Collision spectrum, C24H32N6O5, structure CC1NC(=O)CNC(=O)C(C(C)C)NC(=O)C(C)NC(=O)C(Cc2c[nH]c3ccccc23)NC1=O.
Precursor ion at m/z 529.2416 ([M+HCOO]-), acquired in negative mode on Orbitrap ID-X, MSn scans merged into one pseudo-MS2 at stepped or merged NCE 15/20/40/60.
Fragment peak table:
[
87.0560 <21>
127.0510 <29>
144.0775 <23>
197.1038 <54>
225.1349 <100>
243.1451 <26>
354.1762 <21>
483.2344 <91>
]
